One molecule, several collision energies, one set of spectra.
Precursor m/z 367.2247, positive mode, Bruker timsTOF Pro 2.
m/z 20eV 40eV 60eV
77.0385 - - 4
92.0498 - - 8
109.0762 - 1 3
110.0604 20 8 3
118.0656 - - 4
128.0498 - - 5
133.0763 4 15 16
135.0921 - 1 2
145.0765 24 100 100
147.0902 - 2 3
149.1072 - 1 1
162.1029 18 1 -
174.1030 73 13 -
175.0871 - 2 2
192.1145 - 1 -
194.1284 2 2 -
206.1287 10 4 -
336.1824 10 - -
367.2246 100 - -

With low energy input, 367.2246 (C20H27N6O+) is the prominent product ion; with high energy input, 145.0765 (C9H9N2+) is.
ADDUCT	[M+H]+
FORMULA	C20H26N6O
SMILES	Cc1c(C2C(CNCc3nc4ccccc4n3C)CC(=O)N2C)cnn1C
